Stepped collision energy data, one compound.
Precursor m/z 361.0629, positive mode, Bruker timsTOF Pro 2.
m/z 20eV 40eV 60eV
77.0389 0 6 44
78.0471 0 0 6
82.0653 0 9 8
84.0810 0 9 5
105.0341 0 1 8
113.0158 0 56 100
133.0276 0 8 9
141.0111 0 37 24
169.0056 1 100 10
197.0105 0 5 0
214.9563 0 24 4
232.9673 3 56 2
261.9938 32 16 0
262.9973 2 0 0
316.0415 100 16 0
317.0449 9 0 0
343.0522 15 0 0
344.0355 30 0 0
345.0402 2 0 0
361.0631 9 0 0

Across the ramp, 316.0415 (C13H15ClNO4S+) is the base peak at the low end and 113.0158 (C6H6Cl+) at the high end.
ADDUCT: [M+H]+
FRAGMENTS: 344.0355 C14H15ClNO5S+, 343.0522 C14H16ClN2O4S+, 316.0415 C13H15ClNO4S+, 261.9938 C9H9ClNO4S+, 232.9673 C8H6ClO4S+, 214.9563 C8H4ClO3S+, 169.0056 C8H6ClO2+, 113.0158 C6H6Cl+
FORMULA: C14H17ClN2O5S
SMILES: Cc1c(C(=O)O)cc(Cl)cc1S(=O)(=O)N1CCC(C(N)=O)CC1
